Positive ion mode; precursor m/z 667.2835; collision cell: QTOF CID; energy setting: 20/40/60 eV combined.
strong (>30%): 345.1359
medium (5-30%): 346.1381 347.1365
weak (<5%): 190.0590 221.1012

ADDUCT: [2M+Na]+
NEUTRAL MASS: 322.1463
FORMULA: C15H22N4O2S
FRAGMENTS: 345.1359 C15H22N4NaO2S+, 190.0590 C7H9N3NaO2+
SMILES: COCCn1cc(NC(=O)N(C)C(C)c2ccc(C)s2)cn1
